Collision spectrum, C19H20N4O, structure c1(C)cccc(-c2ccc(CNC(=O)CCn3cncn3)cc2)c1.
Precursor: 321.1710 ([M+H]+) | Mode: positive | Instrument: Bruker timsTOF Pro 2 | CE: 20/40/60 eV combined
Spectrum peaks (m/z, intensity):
#m/z, intensity, label
165.070, 15, C13H9+
166.078, 10, C13H10+
181.102, 100, C14H13+
252.139, 6, C17H18NO+
321.172, 27, C19H21N4O+
CCS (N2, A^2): 173.2
